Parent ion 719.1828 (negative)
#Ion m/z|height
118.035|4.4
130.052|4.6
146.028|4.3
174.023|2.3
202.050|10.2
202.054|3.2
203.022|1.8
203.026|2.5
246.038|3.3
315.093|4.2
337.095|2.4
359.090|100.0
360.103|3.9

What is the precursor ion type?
[2M-H]-
Neutral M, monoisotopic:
360.0958
What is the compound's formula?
C17H16N2O7
Assigned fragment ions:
359.090 C17H15N2O7-; 202.050 C11H8NO3-; 130.052 C5H8NO3-
Groups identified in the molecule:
carboxylic acid, amide, benzene ring, morpholine
Give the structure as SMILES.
O=C(O)C1CN(C(=O)c2ncoc2-c2ccc3c(c2)OCCO3)CCO1
MS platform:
Bruker timsTOF Pro 2
CE:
60 eV
CCS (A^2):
243.2
